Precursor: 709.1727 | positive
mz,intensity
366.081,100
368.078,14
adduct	[2M+Na]+
neutral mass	343.0912
formula	C15H21NO4S2
fragments	366.081 C15H21NNaO4S2+
rdbe	6
instrument	Bruker timsTOF Pro 2
collision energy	20/40/60 eV combined
ccs	286.8
